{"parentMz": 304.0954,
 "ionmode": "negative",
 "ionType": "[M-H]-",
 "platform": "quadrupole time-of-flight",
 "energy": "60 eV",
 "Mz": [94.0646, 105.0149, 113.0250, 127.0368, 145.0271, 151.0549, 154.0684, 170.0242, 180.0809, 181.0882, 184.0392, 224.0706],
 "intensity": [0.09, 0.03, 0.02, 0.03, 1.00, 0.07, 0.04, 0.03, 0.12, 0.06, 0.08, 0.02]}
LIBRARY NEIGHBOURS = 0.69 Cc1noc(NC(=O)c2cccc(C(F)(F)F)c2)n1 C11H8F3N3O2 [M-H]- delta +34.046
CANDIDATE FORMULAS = C14H15F4NO2 (-4.0 ppm), C17H17F2NS (-7.5 ppm), C8H20FN3O6S (-9.9 ppm); 46 CHNOPSFCl formulas within 10 ppm
FORMULA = C14H15F4NO2
SMILES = c1c(CN2CCC(CF)(C(=O)O)C2)cccc1C(F)(F)F
